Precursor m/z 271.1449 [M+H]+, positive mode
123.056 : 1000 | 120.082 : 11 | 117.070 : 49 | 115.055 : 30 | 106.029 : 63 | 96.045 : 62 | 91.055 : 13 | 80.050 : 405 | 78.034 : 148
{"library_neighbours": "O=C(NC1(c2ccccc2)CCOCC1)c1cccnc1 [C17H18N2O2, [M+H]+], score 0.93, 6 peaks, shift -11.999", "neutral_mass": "270.1368", "formula": "C16H18N2O2", "groups": "amide, methoxy, benzene ring, pyridine", "smiles": "COCC(C)(NC(=O)c1cccnc1)c1ccccc1", "instrument": "Bruker timsTOF Pro 2", "collision_energy": "40 eV", "ccs": "171.2"}
